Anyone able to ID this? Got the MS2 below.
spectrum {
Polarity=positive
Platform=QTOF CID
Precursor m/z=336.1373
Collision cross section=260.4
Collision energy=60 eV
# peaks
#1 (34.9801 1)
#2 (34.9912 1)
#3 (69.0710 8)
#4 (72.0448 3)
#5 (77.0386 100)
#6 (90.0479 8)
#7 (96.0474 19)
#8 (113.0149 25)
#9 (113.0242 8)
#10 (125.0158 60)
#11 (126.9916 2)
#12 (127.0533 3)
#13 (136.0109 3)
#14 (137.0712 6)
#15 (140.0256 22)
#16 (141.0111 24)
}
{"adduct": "[M+Na]+", "formula": "C19H20FNO2", "groups": "amide, alcohol, benzene ring, aryl fluoride", "smiles": "C1(C(=O)NC(CO)Cc2ccc(F)cc2)(c2ccccc2)CC1"}
